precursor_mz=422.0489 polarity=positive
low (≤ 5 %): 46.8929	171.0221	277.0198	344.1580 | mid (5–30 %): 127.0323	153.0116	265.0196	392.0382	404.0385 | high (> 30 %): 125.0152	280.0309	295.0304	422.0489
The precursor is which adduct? [M+H]+
What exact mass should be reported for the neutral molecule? 421.0419
Possible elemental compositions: C12H10F3N7O5S (0.0 ppm), C19H17Cl2N3O2S (-0.5 ppm), C13H18ClF2NO8S (+1.5 ppm), C19H14Cl2F5N (-1.7 ppm), C9H18Cl2FN9OS2 (-4.9 ppm); 138 CHNOPSFCl formulas within 5 ppm
Which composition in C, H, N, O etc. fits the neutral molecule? C19H17Cl2N3O2S
Assign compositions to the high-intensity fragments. 295.0304 C13H12ClN2O2S+, 280.0309 C12H11ClN3OS+, 125.0152 C7H6Cl+
Functional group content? amide; alcohol; thioether; benzene ring; imidazole; aryl chloride
Output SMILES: O=C(CSc1ncc(CO)n1Cc1ccc(Cl)cc1)Nc1cccc(Cl)c1
MS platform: Orbitrap ID-X
Which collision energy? 20% (normalized)
